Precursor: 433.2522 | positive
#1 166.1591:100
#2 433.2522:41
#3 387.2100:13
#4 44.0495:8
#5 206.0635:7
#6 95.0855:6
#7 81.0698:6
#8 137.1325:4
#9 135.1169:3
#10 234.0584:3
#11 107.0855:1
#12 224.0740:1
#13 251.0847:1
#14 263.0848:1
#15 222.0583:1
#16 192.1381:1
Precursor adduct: [M+H]+
Which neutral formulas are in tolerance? C24H36N2O3S (+0.6 ppm), C14H32ClF3N10 (-0.6 ppm), C14H34F2N8O3S (+1.5 ppm), C17H39ClFN4O3P (+3.9 ppm); 47 CHNOPSFCl formulas within 5 ppm
Which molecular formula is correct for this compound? C24H36N2O3S
Index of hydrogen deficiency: 8
In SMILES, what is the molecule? CCOC(=O)c1c(NC(=O)CN2CC3(C)CC2CC(C)(C)C3)sc2c1CCC(C)C2
Which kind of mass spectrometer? Orbitrap ID-X
Collision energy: merged NCE 15/20/30/60
